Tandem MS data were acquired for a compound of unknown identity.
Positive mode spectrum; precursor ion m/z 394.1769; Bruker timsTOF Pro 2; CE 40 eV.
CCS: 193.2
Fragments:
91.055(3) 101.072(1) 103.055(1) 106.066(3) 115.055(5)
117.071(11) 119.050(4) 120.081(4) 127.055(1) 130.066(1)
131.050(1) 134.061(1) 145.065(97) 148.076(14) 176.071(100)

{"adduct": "[M+H]+", "formula": "C22H23N3O4", "smiles": "CC(NC(=O)N(C)C(C)c1cc2ccccc2o1)c1ccc2c(c1)NC(=O)CO2", "name": "3-[1-(1-benzofuran-2-yl)ethyl]-3-methyl-1-[1-(3-oxo-3,4-dihydro-2H-1,4-benzoxazin-6-yl)ethyl]urea"}
